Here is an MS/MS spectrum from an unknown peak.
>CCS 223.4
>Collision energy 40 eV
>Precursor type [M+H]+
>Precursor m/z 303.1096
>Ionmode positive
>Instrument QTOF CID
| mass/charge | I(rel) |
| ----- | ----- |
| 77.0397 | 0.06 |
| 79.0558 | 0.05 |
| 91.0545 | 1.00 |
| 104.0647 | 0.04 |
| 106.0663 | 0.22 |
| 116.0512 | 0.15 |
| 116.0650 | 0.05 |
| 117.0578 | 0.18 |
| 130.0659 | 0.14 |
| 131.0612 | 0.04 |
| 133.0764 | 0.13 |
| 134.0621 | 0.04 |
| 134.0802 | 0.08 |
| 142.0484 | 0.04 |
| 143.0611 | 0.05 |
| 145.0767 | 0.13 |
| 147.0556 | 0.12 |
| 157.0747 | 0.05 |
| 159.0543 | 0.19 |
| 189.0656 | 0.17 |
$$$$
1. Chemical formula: C14H14N4O4
2. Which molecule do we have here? 3-[(3-benzyl-1,2,4-oxadiazol-5-yl)methyl]-5-(methoxymethyl)-2,3-dihydro-1,3,4-oxadiazol-2-one
3. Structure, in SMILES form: COCc1nn(Cc2nc(Cc3ccccc3)no2)c(=O)o1
